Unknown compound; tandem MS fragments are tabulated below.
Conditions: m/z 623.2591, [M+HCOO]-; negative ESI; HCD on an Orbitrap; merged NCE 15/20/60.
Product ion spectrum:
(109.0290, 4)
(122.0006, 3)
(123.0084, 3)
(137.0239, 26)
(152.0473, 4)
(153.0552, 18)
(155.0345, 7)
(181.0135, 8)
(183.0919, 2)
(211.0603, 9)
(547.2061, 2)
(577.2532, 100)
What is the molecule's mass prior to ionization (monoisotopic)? 578.2628. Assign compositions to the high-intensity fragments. 577.2532 C32H37N2O8-, 211.0603 C10H11O5-, 153.0552 C8H9O3-. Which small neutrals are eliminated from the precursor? CH2O2 (formic acid from the adduct) to 577.2532. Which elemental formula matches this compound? C32H38N2O8. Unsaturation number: 15. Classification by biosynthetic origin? Alkaloids; Tryptophan alkaloids. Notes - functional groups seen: ester; methoxy; tertiary amine; benzene ring; indole; piperidine. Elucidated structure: COC(=O)C1C2CC3c4[nH]c5ccccc5c4CCN3CC2CC(OC(=O)c2cc(OC)c(OC)c(OC)c2)C1OC. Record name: Deserpidine. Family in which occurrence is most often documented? Apocynaceae.
